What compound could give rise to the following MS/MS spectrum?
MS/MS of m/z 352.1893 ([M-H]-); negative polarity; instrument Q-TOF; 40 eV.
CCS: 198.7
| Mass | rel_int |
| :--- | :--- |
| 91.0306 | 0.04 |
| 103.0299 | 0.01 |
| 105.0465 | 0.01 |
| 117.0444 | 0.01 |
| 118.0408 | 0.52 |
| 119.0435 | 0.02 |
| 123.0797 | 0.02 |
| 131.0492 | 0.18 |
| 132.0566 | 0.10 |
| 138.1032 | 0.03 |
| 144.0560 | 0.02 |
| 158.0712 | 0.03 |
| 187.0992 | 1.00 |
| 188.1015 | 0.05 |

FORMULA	C18H23N7O
GROUPS	aniline nitrogen; nitrile; urea; pyridine; piperazine; pyrazole
SMILES	CCCc1cc(NC(=O)N2CCN(c3ccc(C#N)cn3)CC2)n(C)n1
NAME	4-(5-cyanopyridin-2-yl)-N-(1-methyl-3-propyl-1H-pyrazol-5-yl)piperazine-1-carboxamide
